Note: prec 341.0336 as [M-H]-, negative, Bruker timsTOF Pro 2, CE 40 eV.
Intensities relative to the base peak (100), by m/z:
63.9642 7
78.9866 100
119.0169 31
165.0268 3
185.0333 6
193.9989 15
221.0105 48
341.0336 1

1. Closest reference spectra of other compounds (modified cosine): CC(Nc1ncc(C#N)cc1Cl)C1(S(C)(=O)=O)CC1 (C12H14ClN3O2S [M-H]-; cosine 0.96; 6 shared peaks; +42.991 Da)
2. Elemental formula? C12H14ClF3N2O2S
3. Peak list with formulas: 221.0105 C8H5ClF3N2-; 193.9989 C7H4ClF3N-; 185.0333 C8H4F3N2-; 165.0268 C8H3F2N2-; 119.0169 C4H7O2S-; 78.9866 CH3O2S-; 63.9642 O2S-
4. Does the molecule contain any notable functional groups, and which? sulfone, pyridine, trifluoromethyl, aryl chloride
5. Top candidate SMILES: CC(Nc1ncc(C(F)(F)F)cc1Cl)C1(S(C)(=O)=O)CC1
